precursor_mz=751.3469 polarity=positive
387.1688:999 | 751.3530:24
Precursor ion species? [2M+Na]+. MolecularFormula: C22H24N2O3. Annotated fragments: 387.1688 C22H24N2NaO3+. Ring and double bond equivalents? 12. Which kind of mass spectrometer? Bruker timsTOF Pro 2. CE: 20/40/60 eV combined. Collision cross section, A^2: 264.9.
